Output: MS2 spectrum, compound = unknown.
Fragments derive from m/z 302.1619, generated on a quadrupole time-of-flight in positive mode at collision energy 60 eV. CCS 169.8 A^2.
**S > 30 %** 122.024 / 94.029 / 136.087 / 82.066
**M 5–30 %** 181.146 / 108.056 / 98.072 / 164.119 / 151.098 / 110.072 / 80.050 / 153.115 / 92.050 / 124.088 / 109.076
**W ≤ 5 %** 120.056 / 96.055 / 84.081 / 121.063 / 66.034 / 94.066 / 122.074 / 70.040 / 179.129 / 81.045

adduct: [M+H]+
formula: C15H19N5O2
smiles: CCn1cnnc1C1CCN(C(=O)c2ccc(O)nc2)CC1
